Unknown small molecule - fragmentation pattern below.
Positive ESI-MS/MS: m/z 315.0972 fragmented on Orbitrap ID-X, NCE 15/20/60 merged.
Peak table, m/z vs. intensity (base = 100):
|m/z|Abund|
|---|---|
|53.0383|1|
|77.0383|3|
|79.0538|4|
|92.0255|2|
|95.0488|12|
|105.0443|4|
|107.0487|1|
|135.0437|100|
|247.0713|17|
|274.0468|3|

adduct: [M+H]+
formula: C16H14N2O5
smiles: COc1ccccc1C(=O)NN1C(=O)C2C3C=CC(O3)C2C1=O
